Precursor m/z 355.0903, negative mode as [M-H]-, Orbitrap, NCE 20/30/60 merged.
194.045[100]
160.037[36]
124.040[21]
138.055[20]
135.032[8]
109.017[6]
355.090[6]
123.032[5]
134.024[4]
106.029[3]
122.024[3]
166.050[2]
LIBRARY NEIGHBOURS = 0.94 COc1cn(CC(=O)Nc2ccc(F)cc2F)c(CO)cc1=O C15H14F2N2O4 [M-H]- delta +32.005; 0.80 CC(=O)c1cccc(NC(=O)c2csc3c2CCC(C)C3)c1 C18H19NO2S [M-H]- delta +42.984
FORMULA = C16H15F3N2O4
SMILES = COc1cn(CC(=O)Nc2cccc(C(F)(F)F)c2)c(CO)cc1=O
